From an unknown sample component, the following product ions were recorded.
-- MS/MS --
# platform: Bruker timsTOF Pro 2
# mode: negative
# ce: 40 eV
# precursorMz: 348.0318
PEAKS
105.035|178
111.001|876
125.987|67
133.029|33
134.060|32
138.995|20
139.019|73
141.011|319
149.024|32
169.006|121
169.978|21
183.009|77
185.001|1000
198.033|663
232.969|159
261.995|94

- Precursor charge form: [M-H]-
- Empirical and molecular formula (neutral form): C13H16ClNO6S
- Candidate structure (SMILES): CCC(C(=O)O)N(C)S(=O)(=O)c1ccc(C(=O)OC)c(Cl)c1
